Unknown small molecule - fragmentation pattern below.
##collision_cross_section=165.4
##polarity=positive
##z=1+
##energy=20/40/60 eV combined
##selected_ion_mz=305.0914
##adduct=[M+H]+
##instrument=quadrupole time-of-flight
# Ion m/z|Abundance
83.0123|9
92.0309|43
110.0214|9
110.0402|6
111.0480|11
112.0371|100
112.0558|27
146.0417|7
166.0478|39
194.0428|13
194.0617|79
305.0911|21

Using [M+H]+, the arithmetic 305.0914 - 1.0073 gives 304.0841 Da for M.
At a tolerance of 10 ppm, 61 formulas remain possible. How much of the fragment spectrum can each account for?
C10H16N4O5S -0.1 ppm, 100%
C8H10F2N8O3 -0.9 ppm, 100%
C13H12F4N2O2 +2.1 ppm, 100%
C11H9FN8O2 +2.9 ppm, 100%
On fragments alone C13H12F4N2O2 and C10H16N4O5S are a draw. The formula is C13H12F4N2O2 (+2.1 ppm, RDBE 7).
Explained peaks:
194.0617 C10H9FNO2+, loss of C3H4F3N
194.0428 C7H7F3NO2+, loss of C6H6FN
166.0478 C6H7F3NO+, loss of C7H6FNO
112.0558 C6H7FN+, loss of C7H6F3NO2
112.0371 C3H5F3N+, loss of C10H8FNO2
111.0480 C6H6FN+, loss of C7H7F3NO2
110.0214 C3H3F3N+, loss of C10H10FNO2
92.0309 C3H4F2N+, loss of C10H9F2NO2
83.0123 C4H3O2+, loss of C9H10F4N2
Annotation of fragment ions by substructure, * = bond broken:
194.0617 *C(=O)CC(*)C(=O)Nc1ccccc1F
194.0428 *C(=O)C1CC(=O)N(CC(F)(F)F)C1
166.0478 *C1CC(=O)N(CC(F)(F)F)C1
112.0558 *Nc1ccccc1F
The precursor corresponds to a C13H12F4N2O2 species with structure c1cccc(F)c1NC(=O)C1CC(=O)N(CC(F)(F)F)C1.
